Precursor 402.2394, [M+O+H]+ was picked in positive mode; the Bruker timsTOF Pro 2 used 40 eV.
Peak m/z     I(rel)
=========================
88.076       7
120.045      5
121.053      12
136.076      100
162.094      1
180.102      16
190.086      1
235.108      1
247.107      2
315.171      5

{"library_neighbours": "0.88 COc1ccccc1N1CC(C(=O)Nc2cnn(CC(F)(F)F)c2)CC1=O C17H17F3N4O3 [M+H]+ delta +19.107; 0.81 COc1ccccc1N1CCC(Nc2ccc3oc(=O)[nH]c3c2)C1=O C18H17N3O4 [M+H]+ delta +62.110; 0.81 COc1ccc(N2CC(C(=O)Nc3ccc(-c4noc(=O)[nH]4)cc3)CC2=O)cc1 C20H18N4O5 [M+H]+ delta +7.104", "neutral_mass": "385.2365", "candidate_formulas": "C22H31N3O3 (+1.7 ppm), C20H36NO4P (-2.6 ppm), C18H27N9O (+8.7 ppm); 45 CHNOPSFCl formulas within 10 ppm", "formula": "C22H31N3O3", "groups": "amide; lactam; methoxy; tertiary amine; benzene ring; piperidine; pyrrolidine", "smiles": "COc1ccccc1N1CC(C(=O)N2CCC(C)(N3CCCC3)CC2)CC1=O"}
